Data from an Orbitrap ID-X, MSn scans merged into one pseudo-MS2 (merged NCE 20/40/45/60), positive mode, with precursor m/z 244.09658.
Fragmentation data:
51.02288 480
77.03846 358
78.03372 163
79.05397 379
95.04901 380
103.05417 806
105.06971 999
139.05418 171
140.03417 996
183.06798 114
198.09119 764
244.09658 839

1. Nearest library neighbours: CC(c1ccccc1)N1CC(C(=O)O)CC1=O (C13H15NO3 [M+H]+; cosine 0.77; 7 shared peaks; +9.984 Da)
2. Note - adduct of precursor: [M+H]+
3. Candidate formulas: C14H13NO3 (-1.0 ppm), C8H14N5O2P (+3.3 ppm), C7H19ClN3O2P (-4.3 ppm); 11 CHNOPSFCl formulas within 5 ppm
4. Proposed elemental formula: C14H13NO3
5. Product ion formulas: 140.03417 C6H6NO3+, 105.06971 C8H9+, 103.05417 C8H7+
6. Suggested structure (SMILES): Cc1ccc(-n2cc(C(=O)O)ccc2=O)cc1C
